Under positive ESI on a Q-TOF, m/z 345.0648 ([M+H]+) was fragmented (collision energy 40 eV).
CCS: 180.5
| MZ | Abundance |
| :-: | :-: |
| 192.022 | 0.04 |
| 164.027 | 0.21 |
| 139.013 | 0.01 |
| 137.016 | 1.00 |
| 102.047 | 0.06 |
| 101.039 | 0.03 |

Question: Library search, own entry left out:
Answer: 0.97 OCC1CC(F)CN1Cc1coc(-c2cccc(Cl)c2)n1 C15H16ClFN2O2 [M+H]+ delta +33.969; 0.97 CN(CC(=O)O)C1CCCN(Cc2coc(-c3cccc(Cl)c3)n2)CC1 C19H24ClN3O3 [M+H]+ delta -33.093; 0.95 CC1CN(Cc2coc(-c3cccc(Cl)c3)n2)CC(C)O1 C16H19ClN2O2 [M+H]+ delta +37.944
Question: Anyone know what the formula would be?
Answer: C17H13ClN2O4
Question: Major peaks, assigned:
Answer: 192.022 C10H7ClNO+; 164.027 C9H7ClN+
Question: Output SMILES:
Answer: COC(=O)c1ccc(=O)n(Cc2coc(-c3cccc(Cl)c3)n2)c1
